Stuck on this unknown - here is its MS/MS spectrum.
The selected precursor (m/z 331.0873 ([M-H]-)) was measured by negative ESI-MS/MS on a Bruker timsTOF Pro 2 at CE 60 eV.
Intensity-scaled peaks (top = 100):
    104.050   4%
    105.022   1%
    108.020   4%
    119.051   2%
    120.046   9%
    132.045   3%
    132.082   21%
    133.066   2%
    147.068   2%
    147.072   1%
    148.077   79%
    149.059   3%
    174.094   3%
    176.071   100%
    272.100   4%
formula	C15H16N4O3S
smiles	O=C(Nc1nncs1)N1CCCC1c1ccc2c(c1)OCCO2
